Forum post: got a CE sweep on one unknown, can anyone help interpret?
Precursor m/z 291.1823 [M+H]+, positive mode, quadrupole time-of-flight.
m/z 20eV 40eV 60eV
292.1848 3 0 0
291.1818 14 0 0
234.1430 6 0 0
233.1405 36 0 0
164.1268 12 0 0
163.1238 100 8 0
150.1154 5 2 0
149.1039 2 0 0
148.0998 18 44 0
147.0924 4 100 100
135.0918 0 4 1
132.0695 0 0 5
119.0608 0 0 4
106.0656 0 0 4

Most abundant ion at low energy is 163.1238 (C10H15N2+); at high energy it is 147.0924 (C9H11N2+).
fragments	233.1405 C12H17N4O+; 163.1238 C10H15N2+; 148.0998 C9H12N2+; 147.0924 C9H11N2+
formula	C15H22N4O2
name	N1-{[3-(1-methoxyethyl)-1,2,4-oxadiazol-5-yl]methyl}-N1,N2,N2-trimethylbenzene-1,2-diamine
smiles	COC(C)c1noc(CN(C)c2ccccc2N(C)C)n1
